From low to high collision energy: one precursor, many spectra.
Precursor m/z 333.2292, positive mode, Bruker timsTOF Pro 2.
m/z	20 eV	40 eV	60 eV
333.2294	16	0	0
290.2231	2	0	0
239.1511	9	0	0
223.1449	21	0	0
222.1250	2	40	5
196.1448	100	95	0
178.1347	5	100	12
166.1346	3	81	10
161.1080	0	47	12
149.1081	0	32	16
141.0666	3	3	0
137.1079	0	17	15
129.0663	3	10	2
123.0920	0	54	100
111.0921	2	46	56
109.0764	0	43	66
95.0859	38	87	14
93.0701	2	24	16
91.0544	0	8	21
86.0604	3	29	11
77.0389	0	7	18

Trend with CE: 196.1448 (C10H18N3O+) dominant early, 123.0920 (C7H11N2+) dominant late.
ADDUCT	[M+H]+
FRAGMENTS	223.1449 C12H19N2O2+, 222.1250 C11H16N3O2+, 196.1448 C10H18N3O+, 178.1347 C10H16N3+, 166.1346 C9H16N3+, 161.1080 C10H13N2+, 149.1081 C9H13N2+, 137.1079 C8H13N2+
FORMULA	C18H28N4O2
SMILES	Cc1nn(C)c(C)c1C1OCCC1NC(=O)NC(C1CC1)C1CC1
